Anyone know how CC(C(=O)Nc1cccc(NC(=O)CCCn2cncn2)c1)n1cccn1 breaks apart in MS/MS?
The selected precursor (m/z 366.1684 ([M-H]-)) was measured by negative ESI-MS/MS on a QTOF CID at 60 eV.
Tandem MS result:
Peak m/z  rel_int   Ion
=============================
67.030    19        C3H3N2-
68.026    100       C2H2N3-
107.062   25        C6H7N2-
119.061   5         C7H7N2-
133.040   29        C7H5N2O-
146.048   6
159.056   3         C9H7N2O-
187.051   5         C10H7N2O2-
